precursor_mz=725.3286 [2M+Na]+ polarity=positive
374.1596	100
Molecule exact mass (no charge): 351.1695. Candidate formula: C19H21N5O2. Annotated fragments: 374.1596 C19H21N5NaO2+. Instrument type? Bruker timsTOF Pro 2. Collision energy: 20/40/60 eV combined. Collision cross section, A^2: 264.3.
